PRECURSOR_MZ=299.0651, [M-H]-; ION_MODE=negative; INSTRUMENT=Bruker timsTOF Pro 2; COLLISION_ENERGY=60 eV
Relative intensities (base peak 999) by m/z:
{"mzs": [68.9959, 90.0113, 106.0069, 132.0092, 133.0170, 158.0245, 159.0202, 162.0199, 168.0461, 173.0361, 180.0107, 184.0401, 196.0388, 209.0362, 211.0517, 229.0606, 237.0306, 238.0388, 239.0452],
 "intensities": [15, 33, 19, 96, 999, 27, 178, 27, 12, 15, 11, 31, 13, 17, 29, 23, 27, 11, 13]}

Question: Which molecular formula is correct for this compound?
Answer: C13H11F3N2O3
Question: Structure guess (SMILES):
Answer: O=C(c1ccc2oc(=O)[nH]c2c1)N1CCCC1C(F)(F)F
Question: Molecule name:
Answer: 5-[(2S)-2-(trifluoromethyl)pyrrolidine-1-carbonyl]-2,3-dihydro-1,3-benzoxazol-2-one
